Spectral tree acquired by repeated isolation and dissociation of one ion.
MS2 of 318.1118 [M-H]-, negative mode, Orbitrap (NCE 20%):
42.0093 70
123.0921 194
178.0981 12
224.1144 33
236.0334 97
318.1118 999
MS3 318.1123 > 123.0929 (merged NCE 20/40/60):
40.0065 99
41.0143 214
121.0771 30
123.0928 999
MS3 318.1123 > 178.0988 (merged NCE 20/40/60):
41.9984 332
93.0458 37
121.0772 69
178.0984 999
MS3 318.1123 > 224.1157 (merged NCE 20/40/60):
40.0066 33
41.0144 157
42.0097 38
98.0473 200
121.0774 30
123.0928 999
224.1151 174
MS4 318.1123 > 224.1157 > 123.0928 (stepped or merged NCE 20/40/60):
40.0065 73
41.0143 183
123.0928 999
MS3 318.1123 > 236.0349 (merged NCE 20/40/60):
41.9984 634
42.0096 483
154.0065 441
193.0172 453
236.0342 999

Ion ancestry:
C15H17ClN5O- -(C6H10)-> C9H7ClN5O-
Formula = C15H18ClN5O
Smiles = O=C(NCc1nnnn1C1CCCCC1)c1ccccc1Cl
